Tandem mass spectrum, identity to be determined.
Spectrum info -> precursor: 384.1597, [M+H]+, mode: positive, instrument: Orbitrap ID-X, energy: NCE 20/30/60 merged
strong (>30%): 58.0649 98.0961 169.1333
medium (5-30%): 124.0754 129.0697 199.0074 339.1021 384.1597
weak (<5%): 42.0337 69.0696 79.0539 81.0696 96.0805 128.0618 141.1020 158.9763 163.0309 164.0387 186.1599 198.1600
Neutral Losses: C2H7N (dimethylamine or ethylamine) to 339.1021
Formula: C19H27Cl2N3O
Smiles: CN(C)CC1CCN(C(=O)NCC2CC2c2ccc(Cl)cc2Cl)CC1
